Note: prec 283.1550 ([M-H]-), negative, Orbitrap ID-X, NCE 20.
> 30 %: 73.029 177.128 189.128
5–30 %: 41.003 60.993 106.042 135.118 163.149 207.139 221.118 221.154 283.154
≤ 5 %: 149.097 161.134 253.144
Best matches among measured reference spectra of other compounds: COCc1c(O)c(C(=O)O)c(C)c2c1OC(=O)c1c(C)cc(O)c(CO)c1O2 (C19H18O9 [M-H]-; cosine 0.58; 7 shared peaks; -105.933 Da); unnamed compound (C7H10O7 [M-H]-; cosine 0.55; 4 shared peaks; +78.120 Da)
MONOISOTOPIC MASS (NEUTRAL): 284.1624
What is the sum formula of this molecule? C15H24O5
Equivalents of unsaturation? 4
Any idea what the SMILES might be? CCCC=CC=CC(CCC(=O)OC)C(CO)C(=O)O
